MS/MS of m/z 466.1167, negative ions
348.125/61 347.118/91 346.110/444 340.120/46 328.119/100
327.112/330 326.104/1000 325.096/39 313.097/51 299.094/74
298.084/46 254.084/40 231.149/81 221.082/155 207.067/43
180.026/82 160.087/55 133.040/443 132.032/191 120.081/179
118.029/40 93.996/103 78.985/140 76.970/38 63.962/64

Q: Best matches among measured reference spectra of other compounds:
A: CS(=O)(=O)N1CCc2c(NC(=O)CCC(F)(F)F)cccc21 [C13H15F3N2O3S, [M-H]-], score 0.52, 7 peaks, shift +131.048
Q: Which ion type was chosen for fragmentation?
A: [M-H]-
Q: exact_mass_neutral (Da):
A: 467.1239
Q: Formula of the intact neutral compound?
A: C20H20F3N5O3S
Q: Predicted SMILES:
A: Oc1ccc(Nc2ncc(C(F)(F)F)c(NCc3cccc(N(C)S(C)(=O)=O)c3)n2)cc1
Q: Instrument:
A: Orbitrap ID-X
Q: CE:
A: 60% (normalized)
